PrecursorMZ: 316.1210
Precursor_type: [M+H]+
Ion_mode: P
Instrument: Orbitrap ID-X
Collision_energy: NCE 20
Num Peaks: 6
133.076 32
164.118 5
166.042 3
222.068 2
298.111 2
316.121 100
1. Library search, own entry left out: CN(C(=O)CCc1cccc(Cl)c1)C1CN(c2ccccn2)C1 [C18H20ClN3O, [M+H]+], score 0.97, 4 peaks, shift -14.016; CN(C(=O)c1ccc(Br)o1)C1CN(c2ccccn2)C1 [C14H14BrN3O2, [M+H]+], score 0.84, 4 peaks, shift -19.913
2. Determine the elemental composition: C17H18ClN3O
3. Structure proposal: CN(C(=O)Cc1ccccc1Cl)C1CN(c2ccccn2)C1
